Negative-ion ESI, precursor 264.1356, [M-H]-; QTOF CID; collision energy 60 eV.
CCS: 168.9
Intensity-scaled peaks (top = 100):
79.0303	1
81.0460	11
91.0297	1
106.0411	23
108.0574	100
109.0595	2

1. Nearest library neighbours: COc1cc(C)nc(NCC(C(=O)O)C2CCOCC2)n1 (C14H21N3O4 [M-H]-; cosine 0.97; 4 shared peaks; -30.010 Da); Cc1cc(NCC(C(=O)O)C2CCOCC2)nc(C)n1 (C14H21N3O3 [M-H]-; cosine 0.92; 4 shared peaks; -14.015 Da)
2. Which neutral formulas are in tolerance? C13H19N3O3 (+0.9 ppm), C10H20FN3O4 (-3.4 ppm), C7H20N7O2P (+4.8 ppm), C12H24ClNO3 (-6.0 ppm), C13H22ClF2N (+7.5 ppm); 10 CHNOPSFCl formulas within 10 ppm
3. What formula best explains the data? C13H19N3O3
4. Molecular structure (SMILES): Cc1cnc(NCC(C(=O)O)C2CCOCC2)nc1
